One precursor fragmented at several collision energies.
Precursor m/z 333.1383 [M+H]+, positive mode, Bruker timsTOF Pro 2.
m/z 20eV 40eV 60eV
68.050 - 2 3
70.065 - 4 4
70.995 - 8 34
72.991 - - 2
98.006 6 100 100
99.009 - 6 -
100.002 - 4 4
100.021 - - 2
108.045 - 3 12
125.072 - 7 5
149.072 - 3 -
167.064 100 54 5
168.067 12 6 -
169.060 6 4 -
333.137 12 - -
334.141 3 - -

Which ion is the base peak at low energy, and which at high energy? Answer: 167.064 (C8H11N2S+) and 98.006 (C4H4NS+), respectively.
fragments: 167.064 C8H11N2S+, 108.045 C6H6NO+, 98.006 C4H4NS+
formula: C16H20N4O2S
smiles: CC(=O)NCc1cc(OC2CCN(Cc3cscn3)C2)ccn1
